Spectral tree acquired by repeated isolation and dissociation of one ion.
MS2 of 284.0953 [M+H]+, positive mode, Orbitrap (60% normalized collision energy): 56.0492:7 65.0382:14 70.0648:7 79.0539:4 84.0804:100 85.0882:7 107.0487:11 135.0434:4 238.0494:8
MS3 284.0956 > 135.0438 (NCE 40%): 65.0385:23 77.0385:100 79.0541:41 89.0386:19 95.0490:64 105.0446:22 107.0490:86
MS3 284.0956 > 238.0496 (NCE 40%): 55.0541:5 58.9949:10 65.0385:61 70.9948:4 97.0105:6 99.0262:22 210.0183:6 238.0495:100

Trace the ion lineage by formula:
C13H18NO4S+ -(C5H11NO2S)-> C8H7O2+
FORMULA	C13H17NO4S
SMILES	Cc1ccc(C(=O)O)cc1S(=O)(=O)N1CCCCC1
